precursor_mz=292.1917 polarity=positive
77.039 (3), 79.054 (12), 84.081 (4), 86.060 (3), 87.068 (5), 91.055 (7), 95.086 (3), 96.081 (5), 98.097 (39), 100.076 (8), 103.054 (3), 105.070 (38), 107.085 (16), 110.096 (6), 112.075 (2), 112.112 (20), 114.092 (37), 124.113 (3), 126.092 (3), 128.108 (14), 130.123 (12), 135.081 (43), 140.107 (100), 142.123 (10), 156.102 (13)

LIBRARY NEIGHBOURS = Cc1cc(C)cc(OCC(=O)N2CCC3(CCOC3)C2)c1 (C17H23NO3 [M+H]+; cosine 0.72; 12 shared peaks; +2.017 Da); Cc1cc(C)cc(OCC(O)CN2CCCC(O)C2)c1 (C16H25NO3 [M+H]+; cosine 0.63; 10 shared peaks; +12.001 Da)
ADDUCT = [M+H]+
CANDIDATE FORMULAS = C14H26FNO4 (-0.6 ppm), C10H25N7OS (+1.0 ppm), C17H25NO3 (+3.4 ppm), C14H29NO3S (-8.2 ppm), C10H22FN7O2 (+8.7 ppm); 10 CHNOPSFCl formulas within 10 ppm
FORMULA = C17H25NO3
FRAGMENTS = 140.107 C8H14NO+; 135.081 C9H11O+; 98.097 C6H12N+
SMILES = c1(OCC(=O)N2CC(C)CC(CO)C2)ccc(C)c(C)c1
INSTRUMENT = Bruker timsTOF Pro 2
COLLISION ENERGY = 40 eV
CCS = 175.7
